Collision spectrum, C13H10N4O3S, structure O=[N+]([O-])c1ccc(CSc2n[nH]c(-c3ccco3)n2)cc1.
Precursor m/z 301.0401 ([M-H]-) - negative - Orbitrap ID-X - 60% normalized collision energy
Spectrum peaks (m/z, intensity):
m/z | 41.0141 | 56.9800 | 57.9752 | 71.9671 | 74.0032 | 75.0108 | 79.0185 | 80.9800 | 81.9753 | 81.9878 | 97.9828 | 103.0060 | 104.0139 | 107.9910 | 108.9989 | 109.9828 | 135.9859 | 136.9938 | 165.0000
Relative intensity | 3 | 6 | 38 | 3 | 7 | 3 | 43 | 20 | 66 | 30 | 2 | 14 | 8 | 100 | 11 | 25 | 59 | 42 | 25
ann | - | - | - | - | C5N- | C5HN- | - | - | - | - | - | C6HNO- | C6H2NO- | - | - | - | - | - | C6H3N3OS-
